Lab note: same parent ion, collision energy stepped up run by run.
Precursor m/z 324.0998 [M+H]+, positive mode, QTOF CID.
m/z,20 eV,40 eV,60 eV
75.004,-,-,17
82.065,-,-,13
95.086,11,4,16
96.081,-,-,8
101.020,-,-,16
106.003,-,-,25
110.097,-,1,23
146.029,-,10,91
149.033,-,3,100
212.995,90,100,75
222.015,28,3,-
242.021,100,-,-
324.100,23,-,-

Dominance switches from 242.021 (C6H7F3N3O2S+) to 149.033 (C5H4F3N2+) across the collision energy range.
Q: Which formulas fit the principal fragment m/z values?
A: 242.021 C6H7F3N3O2S+; 212.995 C5H4F3N2O2S+; 149.033 C5H4F3N2+; 110.097 C7H12N+; 95.086 C7H11+; 82.065 C5H8N+
Q: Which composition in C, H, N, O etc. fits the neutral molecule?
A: C12H16F3N3O2S
Q: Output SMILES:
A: Cn1cc(S(=O)(=O)N2CCC3(CCC3)C2)c(C(F)(F)F)n1
